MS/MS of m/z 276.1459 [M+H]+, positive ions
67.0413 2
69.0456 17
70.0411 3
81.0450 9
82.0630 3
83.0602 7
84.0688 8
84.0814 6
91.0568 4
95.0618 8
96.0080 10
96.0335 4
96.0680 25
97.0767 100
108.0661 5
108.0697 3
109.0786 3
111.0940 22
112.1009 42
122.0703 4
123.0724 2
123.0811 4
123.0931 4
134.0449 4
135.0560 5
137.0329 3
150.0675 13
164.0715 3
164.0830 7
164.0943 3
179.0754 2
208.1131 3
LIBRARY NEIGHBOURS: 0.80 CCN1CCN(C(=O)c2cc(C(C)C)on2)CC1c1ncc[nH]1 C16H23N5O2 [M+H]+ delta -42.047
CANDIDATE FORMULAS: C13H17N5O2 (+1.4 ppm), C8H18ClN9 (+4.6 ppm), C12H22ClN3O2 (-5.2 ppm); 11 CHNOPSFCl formulas within 10 ppm
FORMULA: C13H17N5O2
FRAGMENTS: 150.0675 C7H8N3O+; 112.1009 C6H12N2+; 111.0940 C6H11N2+; 97.0767 C5H9N2+; 96.0680 C5H8N2+; 96.0080 C4H2NO2+; 81.0450 C4H5N2+; 69.0456 C3H5N2+
SMILES: CCN1CCN(C(=O)c2ccon2)CC1c1ncc[nH]1
NAME: 1-ethyl-2-(1H-imidazol-2-yl)-4-(1,2-oxazole-3-carbonyl)piperazine
INSTRUMENT: Bruker timsTOF Pro 2
COLLISION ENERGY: 60 eV
CCS: 157.7
